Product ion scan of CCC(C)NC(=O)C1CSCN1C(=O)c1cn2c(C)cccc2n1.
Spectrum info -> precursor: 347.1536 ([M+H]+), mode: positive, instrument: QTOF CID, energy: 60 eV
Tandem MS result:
{"ions": [[77.039, 4], [78.034, 4, "C5H4N+"], [103.030, 6], [104.050, 22], [131.061, 70, "C8H7N2+"], [159.056, 100, "C9H7N2O+"]]}
CCS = 183.3
